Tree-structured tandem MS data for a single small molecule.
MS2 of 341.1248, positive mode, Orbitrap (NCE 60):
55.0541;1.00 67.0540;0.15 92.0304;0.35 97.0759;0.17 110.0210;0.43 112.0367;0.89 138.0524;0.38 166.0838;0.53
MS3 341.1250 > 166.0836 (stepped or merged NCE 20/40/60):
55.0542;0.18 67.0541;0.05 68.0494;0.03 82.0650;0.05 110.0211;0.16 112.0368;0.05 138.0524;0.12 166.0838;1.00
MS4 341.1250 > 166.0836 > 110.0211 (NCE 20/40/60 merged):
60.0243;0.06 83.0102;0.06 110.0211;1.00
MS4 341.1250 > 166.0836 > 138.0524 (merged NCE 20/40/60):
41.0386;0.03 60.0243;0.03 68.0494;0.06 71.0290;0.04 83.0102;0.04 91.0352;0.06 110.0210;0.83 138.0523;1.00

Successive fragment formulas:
C12H20F3N4O2S+ -(C5H9N3O2S)-> C7H11F3N+ -(C4H8)-> C3H3F3N+
C12H20F3N4O2S+ -(C5H9N3O2S)-> C7H11F3N+ -(C2H4)-> C5H7F3N+
Adduct: [M+H]+
Formula: C12H19F3N4O2S
Smiles: Cc1cnn(C)c1S(=O)(=O)NC1CCN(CC(F)(F)F)CC1
